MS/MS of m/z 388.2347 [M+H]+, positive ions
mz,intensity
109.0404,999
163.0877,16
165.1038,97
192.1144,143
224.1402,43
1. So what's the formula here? C20H29N5O3
2. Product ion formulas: 224.1402 C11H18N3O2+, 192.1144 C10H14N3O+, 165.1038 C9H13N2O+, 109.0404 C5H5N2O+
3. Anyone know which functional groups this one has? amide, methoxy, piperidine, pyrazole
4. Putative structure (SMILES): o1nc(C2CC2)nc1C1(OC)CCN(C(=O)c2cn(C(C)(C)C)nc2C)CC1
5. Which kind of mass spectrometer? Bruker timsTOF Pro 2
6. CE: 40 eV
7. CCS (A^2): 205.8
